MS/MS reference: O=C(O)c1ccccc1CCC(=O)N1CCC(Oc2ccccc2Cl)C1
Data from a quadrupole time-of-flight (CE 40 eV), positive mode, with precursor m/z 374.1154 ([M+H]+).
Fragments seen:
70.066	6
103.055	22
131.050	100
133.066	7
153.011	13
159.045	20
160.076	64
188.071	9
195.021	5
196.017	9
198.069	30
200.108	12
201.114	7
224.047	6
328.110	46
356.105	7
